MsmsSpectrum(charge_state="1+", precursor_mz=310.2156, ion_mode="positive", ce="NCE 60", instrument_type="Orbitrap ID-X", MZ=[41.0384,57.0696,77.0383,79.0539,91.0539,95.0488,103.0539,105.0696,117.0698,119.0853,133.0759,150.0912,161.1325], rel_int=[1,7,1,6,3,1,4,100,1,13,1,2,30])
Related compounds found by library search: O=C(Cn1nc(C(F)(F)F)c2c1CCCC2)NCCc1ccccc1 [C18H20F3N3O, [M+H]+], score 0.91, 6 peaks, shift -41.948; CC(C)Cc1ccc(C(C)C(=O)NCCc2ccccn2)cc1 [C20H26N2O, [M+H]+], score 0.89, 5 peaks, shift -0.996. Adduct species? [M+H]+. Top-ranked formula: C21H27NO. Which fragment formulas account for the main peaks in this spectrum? 161.1325 C12H17+; 119.0853 C9H11+; 105.0696 C8H9+; 103.0539 C8H7+; 79.0539 C6H7+; 57.0696 C4H9+. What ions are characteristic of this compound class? 91.0539 = benzyl/tropylium; 57.0696 = butyl cation. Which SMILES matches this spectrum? CC(C)Cc1ccc(C(C)C(=O)NC(C)c2ccccc2)cc1.
